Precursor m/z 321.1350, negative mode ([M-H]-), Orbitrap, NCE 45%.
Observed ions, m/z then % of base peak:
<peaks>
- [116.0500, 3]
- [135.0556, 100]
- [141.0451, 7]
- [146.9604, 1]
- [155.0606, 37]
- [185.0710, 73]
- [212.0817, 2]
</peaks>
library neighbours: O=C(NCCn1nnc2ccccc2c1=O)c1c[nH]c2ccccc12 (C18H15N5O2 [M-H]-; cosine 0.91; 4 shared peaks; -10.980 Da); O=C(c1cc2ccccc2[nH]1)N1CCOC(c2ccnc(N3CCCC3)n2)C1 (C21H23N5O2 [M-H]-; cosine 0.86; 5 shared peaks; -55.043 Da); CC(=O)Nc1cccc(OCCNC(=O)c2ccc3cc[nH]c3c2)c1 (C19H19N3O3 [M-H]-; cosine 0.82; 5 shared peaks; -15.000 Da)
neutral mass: 322.1430
formula: C18H18N4O2
fragments: 185.0710 C11H9N2O-, 155.0606 C10H7N2-, 141.0451 C9H5N2-, 135.0556 C7H7N2O-, 116.0500 C8H6N-
rdbe: 12
smiles: O=C(NCCn1cnc(C2CC2)cc1=O)c1ccc2cc[nH]c2c1
